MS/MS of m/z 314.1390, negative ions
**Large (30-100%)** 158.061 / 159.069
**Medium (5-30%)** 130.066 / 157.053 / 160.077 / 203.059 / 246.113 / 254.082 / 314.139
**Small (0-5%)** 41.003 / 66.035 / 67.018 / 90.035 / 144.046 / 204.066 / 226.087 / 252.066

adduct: [M-H]-
candidate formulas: C13H21F4NO3 (+1.7 ppm), C19H22FNS (+1.8 ppm), C11H18FN7O3 (+2.4 ppm), C18H21NO4 (-2.5 ppm); 16 CHNOPSFCl formulas within 5 ppm
formula: C18H21NO4
fragments: 246.113 C14H16NO3-; 159.069 C10H9NO-; 158.061 C10H8NO-
groups: ester; ketone; furan
smiles: CC1=C(C(=O)OC(C)C)C(c2ccco2)C2=C(CCCC2=O)N1
instrument: Orbitrap ID-X, MSn scans merged into one pseudo-MS2
collision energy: NCE 20/30/40/60 merged
